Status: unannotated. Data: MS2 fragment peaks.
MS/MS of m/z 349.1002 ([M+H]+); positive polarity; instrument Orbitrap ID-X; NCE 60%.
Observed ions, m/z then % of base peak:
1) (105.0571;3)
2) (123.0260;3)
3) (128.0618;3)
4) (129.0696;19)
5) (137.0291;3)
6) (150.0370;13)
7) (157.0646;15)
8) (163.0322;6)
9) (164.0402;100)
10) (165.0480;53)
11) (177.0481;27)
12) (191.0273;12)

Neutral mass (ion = [M+H]+): 349.1002 - 1.0073 = 348.0929 Da.
Of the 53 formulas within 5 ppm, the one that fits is C20H16N2O2S (-0.9 ppm, RDBE 14).
With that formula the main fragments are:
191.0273 C9H7N2OS+, loss of C11H10O
177.0481 C9H9N2S+, loss of C11H8O2
165.0480 C8H9N2S+, loss of C12H8O2
164.0402 C8H8N2S+, loss of C12H9O2
157.0646 C11H9O+, loss of C9H8N2OS
150.0370 C8H8NS+, loss of C12H9NO2
129.0696 C10H9+, loss of C10H8N2O2S
Structural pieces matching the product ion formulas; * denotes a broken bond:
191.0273 *C(=O)Nc1nc2ccc(C)cc2s1
165.0480 *Nc1nc2ccc(C)cc2s1
164.0402 *Nc1nc2ccc(C)cc2s1
157.0646 *COc1cccc2ccccc12
Conclusion: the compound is Cc1ccc2nc(NC(=O)COc3cccc4ccccc34)sc2c1, formula C20H16N2O2S.
